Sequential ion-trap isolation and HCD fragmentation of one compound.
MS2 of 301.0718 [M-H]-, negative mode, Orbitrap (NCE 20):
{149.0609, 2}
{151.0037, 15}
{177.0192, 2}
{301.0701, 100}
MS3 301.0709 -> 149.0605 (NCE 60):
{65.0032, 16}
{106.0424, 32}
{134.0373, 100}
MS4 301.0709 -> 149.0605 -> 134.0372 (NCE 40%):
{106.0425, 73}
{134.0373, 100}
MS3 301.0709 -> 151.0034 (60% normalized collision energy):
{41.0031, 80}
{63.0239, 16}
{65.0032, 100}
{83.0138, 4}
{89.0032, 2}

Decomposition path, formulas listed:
C16H13O6- -(C7H4O4)-> C9H9O2- -(CH3)-> C8H6O2-
C16H13O6- -(C9H10O2)-> C7H3O4-
From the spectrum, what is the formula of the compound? C16H14O6. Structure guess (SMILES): COc1cc(C2CC(=O)c3c(O)cc(O)cc3O2)ccc1O. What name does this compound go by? Homoeriodictyol. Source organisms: Eriodictyon californicum, Viscum angulatum, among others.
